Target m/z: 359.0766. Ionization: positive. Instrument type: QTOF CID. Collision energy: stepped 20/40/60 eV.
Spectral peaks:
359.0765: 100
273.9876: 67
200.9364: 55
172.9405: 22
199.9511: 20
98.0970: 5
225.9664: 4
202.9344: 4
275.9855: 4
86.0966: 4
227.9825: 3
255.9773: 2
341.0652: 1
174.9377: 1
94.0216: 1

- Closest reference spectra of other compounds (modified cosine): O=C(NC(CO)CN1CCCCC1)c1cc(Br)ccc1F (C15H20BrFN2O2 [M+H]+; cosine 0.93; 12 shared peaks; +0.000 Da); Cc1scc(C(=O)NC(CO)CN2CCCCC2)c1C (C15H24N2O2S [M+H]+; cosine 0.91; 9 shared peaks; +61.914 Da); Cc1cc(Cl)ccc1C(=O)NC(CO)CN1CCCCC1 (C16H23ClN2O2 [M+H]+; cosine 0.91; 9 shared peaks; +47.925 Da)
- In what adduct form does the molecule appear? [M+H]+
- Neutral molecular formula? C15H20BrFN2O2
- Structure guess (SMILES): C1CCCN(CC(CO)NC(=O)c2cc(F)cc(Br)c2)C1
